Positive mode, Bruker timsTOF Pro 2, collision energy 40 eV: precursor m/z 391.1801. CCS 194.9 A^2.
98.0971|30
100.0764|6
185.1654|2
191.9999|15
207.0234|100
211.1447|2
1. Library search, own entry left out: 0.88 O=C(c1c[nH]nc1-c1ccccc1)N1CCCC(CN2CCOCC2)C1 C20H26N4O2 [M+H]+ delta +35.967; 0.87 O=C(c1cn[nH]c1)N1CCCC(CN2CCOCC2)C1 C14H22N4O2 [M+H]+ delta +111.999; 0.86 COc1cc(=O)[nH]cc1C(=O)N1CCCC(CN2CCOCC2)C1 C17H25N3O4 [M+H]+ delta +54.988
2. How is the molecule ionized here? [M+H]+
3. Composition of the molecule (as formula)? C19H26N4O3S
4. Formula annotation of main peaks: 191.9999 C8H4N2O2S+, 100.0764 C5H10NO+, 98.0971 C6H12N+
5. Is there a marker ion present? 100.0764 = methylene-morpholinium
6. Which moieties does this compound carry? methoxy, tertiary amine, urea, benzene ring, piperidine, morpholine, thiazole
7. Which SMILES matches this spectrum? COc1cccc2sc(NC(=O)N3CCC(CN4CCOCC4)CC3)nc12
